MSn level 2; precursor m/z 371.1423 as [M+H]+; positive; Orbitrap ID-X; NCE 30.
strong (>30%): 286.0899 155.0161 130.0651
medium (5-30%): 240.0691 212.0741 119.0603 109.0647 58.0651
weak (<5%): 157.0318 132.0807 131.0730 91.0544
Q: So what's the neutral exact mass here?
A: 370.1351
Q: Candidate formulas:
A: C20H22N2O3S (-0.2 ppm), C12H18N8O6 (+0.3 ppm), C16H25ClF2O5 (-2.3 ppm); 52 CHNOPSFCl formulas within 5 ppm
Q: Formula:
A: C20H22N2O3S
Q: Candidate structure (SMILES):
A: Cc1ccc(S(=O)(=O)N2Cc3ccccc3CC2C(=O)N2CCC2)cc1
